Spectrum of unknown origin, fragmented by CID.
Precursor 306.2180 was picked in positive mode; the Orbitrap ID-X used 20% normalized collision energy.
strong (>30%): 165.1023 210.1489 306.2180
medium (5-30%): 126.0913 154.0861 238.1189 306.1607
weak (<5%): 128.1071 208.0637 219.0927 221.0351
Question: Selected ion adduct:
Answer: [M+H]+
Question: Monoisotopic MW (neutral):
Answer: 305.2103
Question: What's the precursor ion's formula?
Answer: C17H28N3O2+
Question: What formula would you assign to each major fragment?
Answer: 210.1489 C12H20NO2+, 165.1023 C9H13N2O+, 126.0913 C7H12NO+
Question: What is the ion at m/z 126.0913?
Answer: C7H12NO+
Question: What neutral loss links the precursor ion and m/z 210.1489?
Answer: C5H8N2
Question: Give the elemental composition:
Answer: C17H27N3O2
Question: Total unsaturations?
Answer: 6
Question: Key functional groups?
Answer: amide; piperidine; pyrazole
Question: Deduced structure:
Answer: Cc1cc(C)n(CCCC(=O)N2CCC3(CCCO3)CC2)n1
